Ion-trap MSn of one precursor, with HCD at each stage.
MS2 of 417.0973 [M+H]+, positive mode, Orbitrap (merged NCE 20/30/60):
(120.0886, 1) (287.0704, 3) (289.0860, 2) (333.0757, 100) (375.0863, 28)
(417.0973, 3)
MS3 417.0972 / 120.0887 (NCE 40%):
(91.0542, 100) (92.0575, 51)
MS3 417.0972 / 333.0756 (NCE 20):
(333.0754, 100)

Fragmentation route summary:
C24H17O7+, minus C4H4O2 gives C20H13O5+
{"formula": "C24H16O7", "class": "1-benzopyrans", "smiles": "CC(=O)Oc1ccc2c(c1)Oc1cc(OC(C)=O)ccc1C21OC(=O)c2ccccc21", "name": "Fluorescein diacetate"}
